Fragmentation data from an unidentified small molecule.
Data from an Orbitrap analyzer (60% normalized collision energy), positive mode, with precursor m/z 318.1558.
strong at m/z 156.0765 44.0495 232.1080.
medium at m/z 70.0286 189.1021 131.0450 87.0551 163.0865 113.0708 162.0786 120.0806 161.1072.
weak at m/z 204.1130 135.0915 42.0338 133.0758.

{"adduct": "[M+H]+", "formula": "C15H19N5O3", "groups": "urea, furan, pyrazole", "smiles": "Cc1nn(CCNC(=O)N2CCNC2=O)c(C)c1-c1ccco1"}
